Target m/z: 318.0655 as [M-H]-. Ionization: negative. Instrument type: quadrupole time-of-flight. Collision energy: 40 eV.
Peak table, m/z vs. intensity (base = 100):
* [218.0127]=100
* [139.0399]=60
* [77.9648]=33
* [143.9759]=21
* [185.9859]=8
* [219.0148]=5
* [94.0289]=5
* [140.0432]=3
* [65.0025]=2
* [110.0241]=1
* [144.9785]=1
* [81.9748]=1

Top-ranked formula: C12H17NO7S
Annotated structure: COC(=O)c1cc(S(=O)(=O)NC(C)(C)CC(=O)O)oc1C
Name: 3-[4-(methoxycarbonyl)-5-methylfuran-2-sulfonamido]-3-methylbutanoic acid
